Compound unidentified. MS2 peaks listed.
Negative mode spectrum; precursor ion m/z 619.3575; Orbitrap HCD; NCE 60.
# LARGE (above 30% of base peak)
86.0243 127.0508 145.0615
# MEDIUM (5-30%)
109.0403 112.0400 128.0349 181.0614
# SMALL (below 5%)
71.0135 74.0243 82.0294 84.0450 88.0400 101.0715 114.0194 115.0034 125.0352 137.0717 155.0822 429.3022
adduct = [M-H]-
precursor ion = C33H51N2O9-
fragments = 145.0615 C5H9N2O3-, 127.0508 C5H7N2O2-, 86.0243 C3H4NO2-
formula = C33H52N2O9
groups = carboxylic acid, ester, amide, primary amine, steroid-type tetracycle
name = GSTO-IN-2
smiles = CC(CCC(=O)O)C1CCC2C3CCC4CC(OC(=O)C(CC(=O)O)NC(=O)CCC(N)C(=O)O)CCC4(C)C3CCC12C
